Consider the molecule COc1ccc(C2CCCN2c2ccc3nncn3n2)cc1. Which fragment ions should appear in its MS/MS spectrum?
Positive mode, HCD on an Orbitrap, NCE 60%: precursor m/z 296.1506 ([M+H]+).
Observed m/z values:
strong (>30%): 121.051 [C5H5N4+]
medium (5-30%): 91.054 [C7H7+] 105.070 [C8H9+] 107.049 [C7H7O+] 146.072 [C10H10O+] 148.062 [C6H6N5+] 161.096 [C11H13O+]
